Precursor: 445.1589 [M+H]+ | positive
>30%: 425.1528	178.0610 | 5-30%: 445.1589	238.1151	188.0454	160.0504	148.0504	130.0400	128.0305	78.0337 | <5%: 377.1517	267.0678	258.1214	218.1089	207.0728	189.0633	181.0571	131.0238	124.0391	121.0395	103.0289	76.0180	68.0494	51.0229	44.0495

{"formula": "C21H19F3N6O2", "precursor_ion": "C21H20F3N6O2+", "fragments": "425.1528 C21H19F2N6O2+; 160.0504 C8H6N3O+; 128.0305 C6H4F2N+", "smiles": "O=C(Cn1cnc2ncccc2c1=O)N1CC2CN(c3ccc(C(F)(F)F)cn3)CC2C1", "instrument": "Orbitrap ID-X, MSn scans merged into one pseudo-MS2", "collision_energy": "NCE 20/30/40/60 merged"}
